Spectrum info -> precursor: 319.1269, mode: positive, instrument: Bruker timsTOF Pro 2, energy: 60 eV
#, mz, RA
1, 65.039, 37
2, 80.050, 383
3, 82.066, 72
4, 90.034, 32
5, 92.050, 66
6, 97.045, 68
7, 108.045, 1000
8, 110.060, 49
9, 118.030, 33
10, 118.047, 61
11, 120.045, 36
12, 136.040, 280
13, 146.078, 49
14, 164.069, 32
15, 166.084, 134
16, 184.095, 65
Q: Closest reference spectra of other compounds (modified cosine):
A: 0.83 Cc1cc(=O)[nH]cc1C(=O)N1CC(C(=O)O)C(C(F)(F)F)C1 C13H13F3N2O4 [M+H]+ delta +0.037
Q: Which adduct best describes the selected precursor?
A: [M+H]+
Q: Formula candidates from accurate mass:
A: C14H17F3N2O3 (+1.6 ppm), C10H16F2N8S (+3.0 ppm), C13H25Cl2FO3 (+9.9 ppm); 56 CHNOPSFCl formulas within 10 ppm
Q: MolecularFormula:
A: C14H17F3N2O3
Q: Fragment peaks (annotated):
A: 166.084 C7H11F3N+, 136.040 C7H6NO2+, 108.045 C6H6NO+, 92.050 C6H6N+, 82.066 C5H8N+
Q: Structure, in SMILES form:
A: Cc1cc(=O)[nH]cc1C(=O)N1CCC(CO)(C(F)(F)F)CC1
